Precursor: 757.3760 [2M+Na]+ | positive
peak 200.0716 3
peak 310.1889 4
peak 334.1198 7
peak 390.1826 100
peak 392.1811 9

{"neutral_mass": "367.1930", "formula": "C18H29N3O3S", "fragments": "334.1198 C14H21N3NaO3S+; 310.1889 C17H25N3NaO+; 200.0716 C7H15NNaO2S+", "smiles": "CN(C(=O)c1cc(C2CC2)n(C(C)(C)C)n1)C1CCCC1S(C)(=O)=O", "instrument": "Bruker timsTOF Pro 2", "collision_energy": "60 eV", "ccs": "268.7"}
